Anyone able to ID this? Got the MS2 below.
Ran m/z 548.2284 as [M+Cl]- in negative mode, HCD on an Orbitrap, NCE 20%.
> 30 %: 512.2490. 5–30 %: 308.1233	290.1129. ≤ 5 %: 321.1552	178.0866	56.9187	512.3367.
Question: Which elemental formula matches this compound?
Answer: C26H35N5O6
Question: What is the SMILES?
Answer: CC(NC(=O)C(N)Cc1ccc(O)cc1)C(=O)NCC(=O)N(C)C(Cc1ccccc1)C(=O)NCCO
Question: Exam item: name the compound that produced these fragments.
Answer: DAMGO
